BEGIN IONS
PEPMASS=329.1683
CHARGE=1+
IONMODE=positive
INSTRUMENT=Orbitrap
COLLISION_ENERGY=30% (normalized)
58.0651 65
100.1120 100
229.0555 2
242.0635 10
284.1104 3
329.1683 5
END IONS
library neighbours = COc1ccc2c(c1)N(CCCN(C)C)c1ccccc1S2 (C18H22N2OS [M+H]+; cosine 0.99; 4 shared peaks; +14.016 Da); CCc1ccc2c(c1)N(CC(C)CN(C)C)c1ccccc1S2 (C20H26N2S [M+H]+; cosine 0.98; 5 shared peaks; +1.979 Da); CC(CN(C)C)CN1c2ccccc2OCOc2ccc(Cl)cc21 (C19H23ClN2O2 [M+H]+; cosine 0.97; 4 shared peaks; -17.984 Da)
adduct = [M+H]+
neutral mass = 328.1609
candidate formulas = C19H24N2OS (+0.3 ppm), C17H26FO3P (+2.0 ppm), C13H27Cl2FN4 (+4.1 ppm); 22 CHNOPSFCl formulas within 5 ppm
formula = C19H24N2OS
fragments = 242.0635 C14H12NOS+; 100.1120 C6H14N+; 58.0651 C3H8N+
class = Benzothiazines / Phenothiazines
name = Levomepromazine
smiles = COc1ccc2c(c1)N(CC(C)CN(C)C)c1ccccc1S2
